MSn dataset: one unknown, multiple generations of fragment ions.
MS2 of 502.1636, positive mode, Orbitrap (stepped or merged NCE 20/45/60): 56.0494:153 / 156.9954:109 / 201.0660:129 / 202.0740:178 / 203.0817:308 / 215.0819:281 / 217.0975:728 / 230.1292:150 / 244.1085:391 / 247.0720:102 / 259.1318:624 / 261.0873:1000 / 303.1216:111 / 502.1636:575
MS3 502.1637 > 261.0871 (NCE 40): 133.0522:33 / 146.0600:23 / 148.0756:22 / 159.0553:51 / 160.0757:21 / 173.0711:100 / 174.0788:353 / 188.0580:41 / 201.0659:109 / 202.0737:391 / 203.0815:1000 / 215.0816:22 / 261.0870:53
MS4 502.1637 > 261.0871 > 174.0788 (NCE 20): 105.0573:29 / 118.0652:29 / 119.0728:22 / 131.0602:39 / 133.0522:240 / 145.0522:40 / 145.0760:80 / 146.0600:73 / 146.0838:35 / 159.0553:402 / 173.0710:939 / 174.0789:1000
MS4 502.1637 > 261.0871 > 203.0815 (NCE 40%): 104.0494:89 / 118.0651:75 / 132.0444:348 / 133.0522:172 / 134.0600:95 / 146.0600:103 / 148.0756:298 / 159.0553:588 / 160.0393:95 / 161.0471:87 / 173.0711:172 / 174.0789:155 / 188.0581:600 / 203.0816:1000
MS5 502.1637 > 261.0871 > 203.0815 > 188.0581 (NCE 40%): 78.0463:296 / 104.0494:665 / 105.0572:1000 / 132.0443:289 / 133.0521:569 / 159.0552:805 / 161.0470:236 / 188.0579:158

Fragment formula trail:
C24H28N3O7S+ -(C11H15NO3S)-> C13H13N2O4+ -(C3H3O3)-> C10H10N2O+
C24H28N3O7S+ -(C11H15NO3S)-> C13H13N2O4+ -(C2H2O2)-> C11H11N2O2+ -(CH3)-> C10H8N2O2+
1. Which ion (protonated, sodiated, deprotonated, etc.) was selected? [M+H]+
2. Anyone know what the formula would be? C24H27N3O7S
3. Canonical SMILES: CC(C)Oc1ccc(S(=O)(=O)N2CCN(c3ccc(-c4ncco4)c(OCC(=O)O)c3)CC2)cc1
4. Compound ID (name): Asapiprant
